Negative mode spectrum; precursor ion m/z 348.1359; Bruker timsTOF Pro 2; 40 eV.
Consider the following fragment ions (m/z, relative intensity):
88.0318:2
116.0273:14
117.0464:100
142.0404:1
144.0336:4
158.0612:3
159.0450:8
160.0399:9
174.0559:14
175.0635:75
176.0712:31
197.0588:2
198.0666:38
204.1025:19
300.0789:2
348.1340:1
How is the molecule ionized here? [M-H]-
What's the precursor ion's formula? C20H18N3O3-
Give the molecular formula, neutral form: C20H19N3O3
DBE: 13
Candidate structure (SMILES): c1ccc(OCC)c2oc(C(C)NC(=O)c3n[nH]c4ccccc34)cc12
Common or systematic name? N-[1-(7-ethoxy-1-benzofuran-2-yl)ethyl]-1H-indazole-3-carboxamide
